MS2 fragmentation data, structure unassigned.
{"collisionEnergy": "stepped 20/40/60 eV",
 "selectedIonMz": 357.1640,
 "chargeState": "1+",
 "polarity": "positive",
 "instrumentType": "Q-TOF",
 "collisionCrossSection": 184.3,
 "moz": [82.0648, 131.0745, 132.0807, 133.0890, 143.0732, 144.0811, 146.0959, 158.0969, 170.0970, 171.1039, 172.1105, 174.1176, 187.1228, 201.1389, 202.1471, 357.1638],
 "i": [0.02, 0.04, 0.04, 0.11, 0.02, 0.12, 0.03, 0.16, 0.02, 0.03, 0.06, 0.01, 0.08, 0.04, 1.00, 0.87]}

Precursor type [M+H]+; M(neutral) = 357.1640 - 1.0073 = 356.1567 Da.
Accurate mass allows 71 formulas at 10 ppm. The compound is C20H24N2O2S (+2.5 ppm, 10 rings plus double bonds).
Peak-by-peak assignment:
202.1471 C13H18N2+, loss of C7H7O2S
201.1389 C13H17N2+, loss of C7H8O2S
187.1228 C12H15N2+, loss of C8H10O2S
172.1105 C12H14N+, loss of C8H11NO2S
158.0969 C11H12N+, loss of C9H13NO2S
144.0811 C10H10N+, loss of C10H15NO2S
133.0890 C9H11N+, loss of C11H14NO2S
Q: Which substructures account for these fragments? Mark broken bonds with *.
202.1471 *N1c2ccc(C)cc2C2CN(C)CCC21
201.1389 *N1c2ccc(C)cc2C2CN(C)CCC21
In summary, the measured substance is S(=O)(=O)(c1ccc(C)cc1)N1c2ccc(C)cc2C2CN(C)CCC21, of composition C20H24N2O2S.
